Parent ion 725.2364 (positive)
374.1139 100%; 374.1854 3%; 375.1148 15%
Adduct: [2M+Na]+
Formula: C14H20F3N3O2S
Instrument: Bruker timsTOF Pro 2
Collision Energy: 20/40/60 eV combined
Ccs: 256.5
